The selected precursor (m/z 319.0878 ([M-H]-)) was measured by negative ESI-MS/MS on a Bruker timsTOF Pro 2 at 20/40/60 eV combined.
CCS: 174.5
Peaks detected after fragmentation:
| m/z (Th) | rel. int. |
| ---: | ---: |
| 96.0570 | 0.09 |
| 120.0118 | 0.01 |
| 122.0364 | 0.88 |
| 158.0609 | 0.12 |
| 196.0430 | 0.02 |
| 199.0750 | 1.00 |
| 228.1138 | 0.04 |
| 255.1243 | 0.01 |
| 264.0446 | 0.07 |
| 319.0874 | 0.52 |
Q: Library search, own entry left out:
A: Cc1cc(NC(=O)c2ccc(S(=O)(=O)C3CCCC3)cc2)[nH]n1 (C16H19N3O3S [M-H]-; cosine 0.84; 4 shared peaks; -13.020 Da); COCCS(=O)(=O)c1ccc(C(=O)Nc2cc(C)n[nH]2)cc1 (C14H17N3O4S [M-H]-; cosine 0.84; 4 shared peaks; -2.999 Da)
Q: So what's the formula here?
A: C14H16N4O3S
Q: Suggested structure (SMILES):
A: Cc1c[nH]nc1NC(=O)c1cccc(S(=O)(=O)NC2CC2)c1
